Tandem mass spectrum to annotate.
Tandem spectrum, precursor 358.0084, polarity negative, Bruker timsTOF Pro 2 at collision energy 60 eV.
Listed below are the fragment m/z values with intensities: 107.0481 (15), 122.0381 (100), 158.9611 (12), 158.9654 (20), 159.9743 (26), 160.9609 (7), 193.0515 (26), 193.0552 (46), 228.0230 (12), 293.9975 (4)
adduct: [M-H]-
formula: C15H15Cl2NO3S
rdbe: 8
groups: aniline nitrogen, sulfonamide, benzene ring, aryl chloride
smiles: CCOc1ccc(C)cc1S(=O)(=O)Nc1cc(Cl)ccc1Cl
